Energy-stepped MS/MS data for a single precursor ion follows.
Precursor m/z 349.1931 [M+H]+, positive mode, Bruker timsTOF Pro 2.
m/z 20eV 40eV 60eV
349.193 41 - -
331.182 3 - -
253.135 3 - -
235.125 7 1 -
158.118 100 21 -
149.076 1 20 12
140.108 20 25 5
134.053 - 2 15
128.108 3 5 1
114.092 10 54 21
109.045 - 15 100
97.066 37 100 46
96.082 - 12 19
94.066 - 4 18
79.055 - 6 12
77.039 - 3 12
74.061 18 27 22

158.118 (C8H16NO2+) is most intense at low collision energy but is overtaken by 109.045 (C7H6F+) at high collision energy.
{"fragments": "158.118 C8H16NO2+, 149.076 C10H10F+, 140.108 C8H14NO+, 134.053 C9H7F+, 114.092 C6H12NO+, 109.045 C7H6F+, 97.066 C6H9O+, 96.082 C6H10N+", "formula": "C19H25FN2O3", "smiles": "C1COC2(CCOC2C)CN1C(=O)NC1CC(c2cccc(F)c2)C1"}
